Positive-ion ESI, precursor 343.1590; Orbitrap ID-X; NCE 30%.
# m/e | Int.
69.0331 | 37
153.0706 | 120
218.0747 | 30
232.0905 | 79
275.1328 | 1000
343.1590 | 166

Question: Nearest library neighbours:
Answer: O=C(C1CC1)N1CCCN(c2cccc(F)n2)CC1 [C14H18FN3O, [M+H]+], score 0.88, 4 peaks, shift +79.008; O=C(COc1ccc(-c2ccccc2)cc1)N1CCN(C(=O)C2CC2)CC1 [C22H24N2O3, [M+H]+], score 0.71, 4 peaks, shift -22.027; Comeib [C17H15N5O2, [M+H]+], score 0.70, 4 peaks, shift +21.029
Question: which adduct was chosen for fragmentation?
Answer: [M+H]+
Question: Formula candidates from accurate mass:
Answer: C13H25F2N2O4P (-0.8 ppm), C18H22N4OS (+0.9 ppm), C10H18N10O4 (+1.4 ppm), C13H26O10 (-2.6 ppm); 26 CHNOPSFCl formulas within 5 ppm
Question: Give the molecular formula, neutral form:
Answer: C18H22N4OS
Question: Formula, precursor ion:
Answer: C18H23N4OS+
Question: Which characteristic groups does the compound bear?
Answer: amide; benzene ring
Question: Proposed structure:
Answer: O=C(C1CC1)N1CCCN(c2nnc(Cc3ccccc3)s2)CC1
